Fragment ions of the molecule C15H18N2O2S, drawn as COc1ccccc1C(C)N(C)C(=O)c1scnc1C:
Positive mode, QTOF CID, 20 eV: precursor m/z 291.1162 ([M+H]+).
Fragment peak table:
large (over 30%)	157.044 [C6H9N2OS+] 291.117 [C15H19N2O2S+] 135.081 [C9H11O+]
medium (5 to 30%)	100.022 [C4H6NS+]
small (up to 5%)	155.028 [C6H7N2OS+] 126.001 [C5H4NOS+]
CCS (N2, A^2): 165.6
